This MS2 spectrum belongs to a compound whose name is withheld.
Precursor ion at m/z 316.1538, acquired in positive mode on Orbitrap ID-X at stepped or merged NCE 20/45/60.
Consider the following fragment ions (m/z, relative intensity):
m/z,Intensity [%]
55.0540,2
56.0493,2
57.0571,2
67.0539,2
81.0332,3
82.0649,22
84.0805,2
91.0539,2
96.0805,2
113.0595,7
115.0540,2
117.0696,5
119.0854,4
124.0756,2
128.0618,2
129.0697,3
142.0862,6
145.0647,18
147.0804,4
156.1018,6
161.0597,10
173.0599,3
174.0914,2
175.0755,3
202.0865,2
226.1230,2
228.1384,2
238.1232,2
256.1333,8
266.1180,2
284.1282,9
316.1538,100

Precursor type [M+H]+; M(neutral) = 316.1538 - 1.0073 = 315.1465 Da.
A 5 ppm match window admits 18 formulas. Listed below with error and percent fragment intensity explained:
C8H19F2N7O4 -0.4 ppm, 93%
C12H22N5O3P +1.6 ppm, 95%
C18H21NO4 -1.7 ppm, 99%
Since C18H21NO4 explains more fragment intensity than any rival, it was chosen (-1.7 ppm, RDBE 9).
With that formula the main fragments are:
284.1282 C17H18NO3+, loss of methanol (CH4O)
256.1333 C16H18NO2+, loss of C2H4O2
161.0597 C10H9O2+, loss of C8H13NO2
145.0647 C10H9O+, loss of C8H13NO3
82.0649 C5H8N+, loss of C13H14O4
Fragment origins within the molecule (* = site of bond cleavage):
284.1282 *C(=O)C1CCN(Cc2cc(=O)oc3cc(C)ccc23)CC1
256.1333 *C1CCN(Cc2cc(=O)oc3cc(C)ccc23)CC1
161.0597 *c1cc(=O)oc2cc(C)ccc12
82.0649 *C1CCN(*)CC1
Final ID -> COC(=O)C1CCN(Cc2cc(=O)oc3cc(C)ccc23)CC1 | C18H21NO4
What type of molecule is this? Coumarins and derivatives
